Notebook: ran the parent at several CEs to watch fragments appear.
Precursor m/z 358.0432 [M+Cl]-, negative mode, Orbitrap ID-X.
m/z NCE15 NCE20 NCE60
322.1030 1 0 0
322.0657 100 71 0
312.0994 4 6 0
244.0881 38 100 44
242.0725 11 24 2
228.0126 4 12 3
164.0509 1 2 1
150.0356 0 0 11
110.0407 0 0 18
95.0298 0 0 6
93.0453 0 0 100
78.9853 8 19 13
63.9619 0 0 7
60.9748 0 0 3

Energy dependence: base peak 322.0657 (C14H13FN3O3S-) at low CE -> 93.0453 (C5H5N2-) at high CE.
Fragments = 322.0657 C14H13FN3O3S-; 244.0881 C13H11FN3O-; 242.0725 C13H9FN3O-; 150.0356 C8H5FNO-; 110.0407 C6H5FN-; 93.0453 C5H5N2-; 78.9853 CH3O2S-
Formula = C14H14FN3O3S
Smiles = S(C)(=O)(=O)N(CC(=O)Nc1cccnc1)c1cccc(F)c1
